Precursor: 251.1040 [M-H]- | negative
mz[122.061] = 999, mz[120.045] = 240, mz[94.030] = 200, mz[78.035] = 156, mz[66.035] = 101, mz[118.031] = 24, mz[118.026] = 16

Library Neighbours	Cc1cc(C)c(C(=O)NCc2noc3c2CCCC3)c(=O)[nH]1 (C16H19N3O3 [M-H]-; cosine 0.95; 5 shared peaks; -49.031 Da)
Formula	C12H16N2O4
Smiles	O=C(O)CCCNC(=O)c1noc2c1CCCC2
Instrument	Bruker timsTOF Pro 2
Collision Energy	60 eV
Ccs	162.8
